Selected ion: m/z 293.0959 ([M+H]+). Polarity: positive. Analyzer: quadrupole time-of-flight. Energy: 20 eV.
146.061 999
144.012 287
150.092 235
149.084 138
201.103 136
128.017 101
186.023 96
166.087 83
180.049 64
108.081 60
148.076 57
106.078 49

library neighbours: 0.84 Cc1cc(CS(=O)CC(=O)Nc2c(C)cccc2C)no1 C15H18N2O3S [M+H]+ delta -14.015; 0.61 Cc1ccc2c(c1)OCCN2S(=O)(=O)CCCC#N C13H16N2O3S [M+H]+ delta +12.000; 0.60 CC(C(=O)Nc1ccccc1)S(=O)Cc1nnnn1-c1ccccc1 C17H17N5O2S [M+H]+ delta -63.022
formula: C14H16N2O3S
precursor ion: C14H17N2O3S+
fragments: 150.092 C9H12NO+; 146.061 C9H8NO+; 144.012 C5H6NO2S+
groups: amide; benzene ring
smiles: Cc1ccc(NC(=O)CS(=O)Cc2cc(C)on2)cc1
